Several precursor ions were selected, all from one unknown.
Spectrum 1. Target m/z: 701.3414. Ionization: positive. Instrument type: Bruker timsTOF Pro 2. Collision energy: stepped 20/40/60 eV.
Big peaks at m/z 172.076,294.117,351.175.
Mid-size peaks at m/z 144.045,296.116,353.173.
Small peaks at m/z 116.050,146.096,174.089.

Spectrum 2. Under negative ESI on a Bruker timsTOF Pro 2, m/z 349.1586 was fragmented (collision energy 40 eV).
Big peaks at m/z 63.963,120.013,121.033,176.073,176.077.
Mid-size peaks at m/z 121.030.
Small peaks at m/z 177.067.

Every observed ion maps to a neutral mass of 350.1671 from 701.3414 as [2M+H]+; 350.1659 from 349.1586 as [M-H]-.
FORMULA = C18H26N2O3S
FRAGMENTS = from the [2M+H]+ precursor, 294.117 C15H20NO3S+; 172.076 C11H10NO+; 144.045 C9H6NO+; 116.050 C8H6N+
NAME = N-cyclopropyl-4-[(N-cyclopropylbutane-1-sulfonamido)methyl]benzamide
SMILES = CCCCS(=O)(=O)N(Cc1ccc(C(=O)NC2CC2)cc1)C1CC1
